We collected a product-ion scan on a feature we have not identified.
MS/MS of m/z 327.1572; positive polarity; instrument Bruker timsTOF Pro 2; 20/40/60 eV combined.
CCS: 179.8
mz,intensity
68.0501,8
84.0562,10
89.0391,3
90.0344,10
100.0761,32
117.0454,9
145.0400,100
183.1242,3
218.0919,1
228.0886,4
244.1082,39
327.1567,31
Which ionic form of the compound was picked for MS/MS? [M+H]+
Give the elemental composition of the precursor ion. C16H19N6O2+
Main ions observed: 244.1082 C13H14N3O2+, 145.0400 C8H5N2O+, 100.0761 C5H10NO+, 90.0344 C6H4N+, 84.0562 C3H6N3+
Name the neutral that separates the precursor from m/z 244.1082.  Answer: C3H5N3
Which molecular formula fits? C16H18N6O2
Suggested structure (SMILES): COC1CC(c2nncn2C)N(C(=O)c2n[nH]c3ccccc23)C1
